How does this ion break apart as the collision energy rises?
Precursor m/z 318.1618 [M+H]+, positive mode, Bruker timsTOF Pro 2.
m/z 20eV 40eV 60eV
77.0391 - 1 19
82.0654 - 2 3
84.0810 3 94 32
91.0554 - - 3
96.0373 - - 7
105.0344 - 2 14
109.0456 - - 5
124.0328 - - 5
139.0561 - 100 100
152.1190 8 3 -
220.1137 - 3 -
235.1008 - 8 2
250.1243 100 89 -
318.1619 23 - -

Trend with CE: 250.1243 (C14H17FNO2+) dominant early, 139.0561 (C8H8FO+) dominant late.
Main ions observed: 250.1243 C14H17FNO2+; 139.0561 C8H8FO+; 84.0810 C5H10N+; 77.0391 C6H5+. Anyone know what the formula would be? C17H20FN3O2. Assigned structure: COc1ccc(CC(=O)N2CCCC2Cn2cccn2)cc1F.
